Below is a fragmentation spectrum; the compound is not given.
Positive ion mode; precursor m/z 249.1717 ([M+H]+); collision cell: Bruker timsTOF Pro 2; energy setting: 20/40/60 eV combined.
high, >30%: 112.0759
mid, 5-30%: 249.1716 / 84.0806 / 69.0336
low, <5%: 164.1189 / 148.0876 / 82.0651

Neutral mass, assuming [M+H]+: 249.1717 - 1.0073 = 248.1644 Da.
Candidate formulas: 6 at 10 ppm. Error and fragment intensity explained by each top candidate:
C10H21FN4O2 -1.7 ppm, 100%
C13H20N4O +2.9 ppm, 100%
C11H25N2O2P -3.8 ppm, 100%
C12H25ClN2O -4.5 ppm, 12%
C13H28S2 +4.8 ppm, 0%
Candidate C13H20N4O preferred (+2.9 ppm, RDBE 6); candidates such as C10H21FN4O2 achieve the same coverage only with more heteroatom kinds.
Here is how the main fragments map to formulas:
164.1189 C9H14N3+, loss of C4H7NO
148.0876 C8H10N3+, loss of C5H11NO
112.0759 C6H10NO+, loss of C7H11N3
84.0806 C5H10N+, loss of C8H11N3O
69.0336 C4H5O+, loss of C9H16N4
Fragment-to-structure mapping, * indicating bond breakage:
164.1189 *CCN(C)c1nc(C)cnc1C
148.0876 *CN(C)c1nc(C)cnc1C
112.0759 *CCN1CCCC1=O
69.0336 *CCCC(*)=O
Compound: Cc1cnc(C)c(N(C)CCN2CCCC2=O)n1; Formula: C13H20N4O
